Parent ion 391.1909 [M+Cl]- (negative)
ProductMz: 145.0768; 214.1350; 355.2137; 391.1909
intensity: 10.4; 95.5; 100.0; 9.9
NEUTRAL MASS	356.2212
CANDIDATE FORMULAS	C20H28N4O2 (+0.8 ppm), C17H29FN4O3 (-2.4 ppm), C17H32ClF3N2 (+2.5 ppm), C18H33N2O3P (-3.9 ppm); 18 CHNOPSFCl formulas within 5 ppm
FORMULA	C20H28N4O2
FRAGMENTS	355.2137 C20H27N4O2-, 214.1350 C13H16N3-, 145.0768 C9H9N2-
NEUTRAL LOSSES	ClH (hydrogen chloride) to 355.2137
SMILES	CCNC(=O)CCCC(=O)N1CCCC(c2nc3ccc(C)cc3[nH]2)C1
NAME	N-ethyl-5-[3-(5-methyl-1H-1,3-benzodiazol-2-yl)piperidin-1-yl]-5-oxopentanamide
INSTRUMENT	Orbitrap ID-X
COLLISION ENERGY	NCE 15/20/60 merged
